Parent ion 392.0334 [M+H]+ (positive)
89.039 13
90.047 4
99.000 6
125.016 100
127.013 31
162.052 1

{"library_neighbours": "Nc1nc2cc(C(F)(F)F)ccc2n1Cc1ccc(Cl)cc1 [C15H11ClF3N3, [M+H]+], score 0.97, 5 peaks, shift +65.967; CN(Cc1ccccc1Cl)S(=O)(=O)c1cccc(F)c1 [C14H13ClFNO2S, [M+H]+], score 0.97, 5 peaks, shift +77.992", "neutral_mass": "391.0257", "candidate_formulas": "C16H13ClF3NO3S (+1.1 ppm), C15H12ClF2NO7 (-2.3 ppm), C10H17NO11S2 (+4.7 ppm), C10H12Cl2N9O2P (+8.3 ppm); 200 CHNOPSFCl formulas within 10 ppm", "formula": "C16H13ClF3NO3S", "fragments": "90.047 C7H6+, 89.039 C7H5+", "rdbe": "9", "groups": "amide; sulfone; benzene ring; trifluoromethyl; aryl chloride", "smiles": "O=C(CS(=O)(=O)Cc1ccc(Cl)cc1)Nc1cccc(C(F)(F)F)c1", "instrument": "Bruker timsTOF Pro 2", "collision_energy": "60 eV", "ccs": "177.6"}
